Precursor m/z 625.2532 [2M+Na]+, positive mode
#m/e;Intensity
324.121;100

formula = C17H19NO4
precursor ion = C34H38N2NaO8+
fragments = 324.121 C17H19NNaO4+
rdbe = 9
instrument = Bruker timsTOF Pro 2
collision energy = stepped 20/40/60 eV
ccs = 229.0
